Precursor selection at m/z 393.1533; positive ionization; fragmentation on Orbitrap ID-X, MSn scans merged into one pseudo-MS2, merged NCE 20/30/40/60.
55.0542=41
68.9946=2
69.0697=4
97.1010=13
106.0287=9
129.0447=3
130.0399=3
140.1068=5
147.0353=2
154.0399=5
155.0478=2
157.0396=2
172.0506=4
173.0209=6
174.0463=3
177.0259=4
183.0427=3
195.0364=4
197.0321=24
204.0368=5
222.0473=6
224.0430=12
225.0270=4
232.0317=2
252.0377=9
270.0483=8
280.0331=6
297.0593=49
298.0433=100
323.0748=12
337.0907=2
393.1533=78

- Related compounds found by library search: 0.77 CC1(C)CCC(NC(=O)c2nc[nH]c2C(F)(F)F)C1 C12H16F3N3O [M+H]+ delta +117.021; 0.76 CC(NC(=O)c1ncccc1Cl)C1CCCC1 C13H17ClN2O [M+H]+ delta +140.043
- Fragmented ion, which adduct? [M+H]+
- Which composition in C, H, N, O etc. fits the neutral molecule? C19H19F3N4O2
- Report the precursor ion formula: C19H20F3N4O2+
- Degree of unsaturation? 11
- Structure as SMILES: c1coc(-c2cc(C(F)(F)F)n3nc(C(=O)N4C(C)CCCC4C)cc3n2)c1
- Which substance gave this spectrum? (2,6-dimethylpiperidin-1-yl)[5-(furan-2-yl)-7-(trifluoromethyl)pyrazolo[1,5-a]pyrimidin-2-yl]methanone
